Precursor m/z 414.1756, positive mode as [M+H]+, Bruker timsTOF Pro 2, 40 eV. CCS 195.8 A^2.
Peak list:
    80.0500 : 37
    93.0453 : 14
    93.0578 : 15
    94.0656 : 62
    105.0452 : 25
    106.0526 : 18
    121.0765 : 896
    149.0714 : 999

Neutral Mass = 413.1675
Precursor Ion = C18H23F3N5O3+
Formula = C18H22F3N5O3
Rdbe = 9
Smiles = COC1(c2nc(CC(F)(F)F)no2)CCN(C(=O)c2cnn(C)c2C2CC2)CC1
